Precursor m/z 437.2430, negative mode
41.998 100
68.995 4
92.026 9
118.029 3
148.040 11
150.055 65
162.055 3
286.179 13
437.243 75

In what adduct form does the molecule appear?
[M-H]-
Which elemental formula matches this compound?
C26H34N2O4
Peak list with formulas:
286.179 C18H24NO2-, 150.055 C8H8NO2-, 148.040 C8H6NO2-, 92.026 C6H4O-, 41.998 CNO-
Structure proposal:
COc1ccc(C(=O)NCC2(C)CC(NC(=O)c3ccc(OC)cc3)CC(C)(C)C2)cc1
Instrument:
Orbitrap ID-X, MSn scans merged into one pseudo-MS2
CE:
NCE 20/40/45/60 merged
